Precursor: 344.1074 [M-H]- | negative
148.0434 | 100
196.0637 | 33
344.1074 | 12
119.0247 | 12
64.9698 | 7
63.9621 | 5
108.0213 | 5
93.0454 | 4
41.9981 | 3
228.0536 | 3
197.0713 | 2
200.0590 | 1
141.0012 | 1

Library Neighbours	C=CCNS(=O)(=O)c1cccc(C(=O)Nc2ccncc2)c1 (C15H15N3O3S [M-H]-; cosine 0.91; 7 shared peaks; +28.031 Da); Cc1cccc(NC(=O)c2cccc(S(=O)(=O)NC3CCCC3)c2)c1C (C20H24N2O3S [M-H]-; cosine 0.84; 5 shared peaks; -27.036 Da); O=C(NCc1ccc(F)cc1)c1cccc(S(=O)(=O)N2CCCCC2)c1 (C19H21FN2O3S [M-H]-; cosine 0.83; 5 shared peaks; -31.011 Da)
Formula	C17H19N3O3S
Fragments	196.0637 C12H8N2O-; 148.0434 C5H10NO2S-; 119.0247 C6H3N2O-
Groups	amide; sulfonamide; benzene ring; pyridine; piperidine
Smiles	O=C(Nc1cccnc1)c1cccc(S(=O)(=O)N2CCCCC2)c1
Name	3-(piperidin-1-ylsulfonyl)-N-(pyridin-3-yl)benzamide
Instrument	Orbitrap ID-X
Collision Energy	45% (normalized)
